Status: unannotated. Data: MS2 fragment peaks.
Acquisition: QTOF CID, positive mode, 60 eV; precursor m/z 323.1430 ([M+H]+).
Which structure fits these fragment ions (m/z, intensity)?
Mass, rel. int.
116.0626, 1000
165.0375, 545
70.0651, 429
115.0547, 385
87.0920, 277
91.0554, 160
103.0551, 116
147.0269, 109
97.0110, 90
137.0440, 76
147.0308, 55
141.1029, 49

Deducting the [M+H]+ adduct from the precursor gives 323.1430 - 1.0073 = 322.1357 Da.
Accurate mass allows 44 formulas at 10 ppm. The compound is C16H22N2O3S (+1.9 ppm, 7 rings plus double bonds).
Can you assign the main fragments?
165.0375 C9H9OS+, loss of C7H14N2O2
116.0626 C9H8+, loss of C7H15N2O3S
115.0547 C9H7+, loss of C7H16N2O3S
103.0551 C8H7+, loss of C8H16N2O3S
91.0554 C7H7+, loss of C9H16N2O3S; benzyl/tropylium
87.0920 C4H11N2+, loss of C12H12O3S
70.0651 C4H8N+, loss of C12H15NO3S; pyrrolinium (proline/pyrrolidine immonium)
Rough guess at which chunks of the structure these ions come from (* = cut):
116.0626 *c1ccc2c(c1)CCC2
115.0547 *c1ccc2c(c1)CCC2
87.0920 *N1CCC(N)C1
Our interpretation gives 1-[(3S)-3-aminopyrrolidin-1-yl]-3-(2,3-dihydro-1H-indene-5-sulfonyl)propan-1-one (C16H22N2O3S): NC1CCN(C(=O)CCS(=O)(=O)c2ccc3c(c2)CCC3)C1
